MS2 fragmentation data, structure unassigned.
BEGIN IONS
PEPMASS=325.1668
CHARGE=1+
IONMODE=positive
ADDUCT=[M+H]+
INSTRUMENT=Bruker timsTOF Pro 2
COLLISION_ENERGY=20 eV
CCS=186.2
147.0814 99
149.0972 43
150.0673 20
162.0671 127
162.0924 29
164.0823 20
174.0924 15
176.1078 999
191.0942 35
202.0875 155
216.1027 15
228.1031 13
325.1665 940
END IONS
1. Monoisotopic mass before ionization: 324.1586
2. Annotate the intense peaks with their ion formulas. 191.0942 C9H11N4O+; 176.1078 C11H14NO+; 162.0671 C8H8N3O+; 149.0972 C10H13O+; 147.0814 C10H11O+
3. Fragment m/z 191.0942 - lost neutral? C9H10O
4. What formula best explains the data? C18H20N4O2
5. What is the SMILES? COc1ccc2c(c1)CN(Cc1cc(-c3cnn(C)c3)no1)CC2
